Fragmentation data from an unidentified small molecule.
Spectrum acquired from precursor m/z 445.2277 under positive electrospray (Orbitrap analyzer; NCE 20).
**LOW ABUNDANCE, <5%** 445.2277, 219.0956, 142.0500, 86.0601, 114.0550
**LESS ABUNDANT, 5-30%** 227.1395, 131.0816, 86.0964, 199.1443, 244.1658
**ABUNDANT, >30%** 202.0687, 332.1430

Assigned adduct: [M+H]+. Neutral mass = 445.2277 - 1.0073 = 444.2204 Da.
Candidates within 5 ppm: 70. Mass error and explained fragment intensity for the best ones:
C16H32N10OS2 +0.5 ppm, 88%
C17H31F3N4O6 +1.9 ppm, 100%
C23H32N4O3S +2.1 ppm, 100%
C15H28N10O6 +2.5 ppm, 100%
Coverage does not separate C23H32N4O3S from C15H28N10O6; the formula is C23H32N4O3S (+2.1 ppm, RDBE 10).
The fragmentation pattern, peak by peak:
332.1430 C17H22N3O2S+, loss of C6H11NO
244.1658 C11H22N3O3+, loss of C12H11NS
227.1395 C11H19N2O3+, loss of C12H14N2S
219.0956 C12H15N2S+, loss of C11H18N2O3
202.0687 C12H12NS+, loss of C11H21N3O3
199.1443 C10H19N2O2+, loss of C13H14N2OS
131.0816 C5H11N2O2+, loss of C18H22N2OS
86.0964 C5H12N+, loss of C18H21N3O3S
Fragment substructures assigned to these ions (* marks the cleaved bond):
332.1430 *N1CC(O)CC1C(=O)NC(C)c1ccc(-c2scnc2C)cc1
244.1658 *NC(=O)C1CC(O)CN1C(=O)C(N)C(C)(C)C
227.1395 *C(=O)C1CC(O)CN1C(=O)C(N)C(C)(C)C
219.0956 *NC(C)c1ccc(-c2scnc2C)cc1
Which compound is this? E3 ligase Ligand 1A, C23H32N4O3S, SMILES Cc1ncsc1-c1ccc(C(C)NC(=O)C2CC(O)CN2C(=O)C(N)C(C)(C)C)cc1.
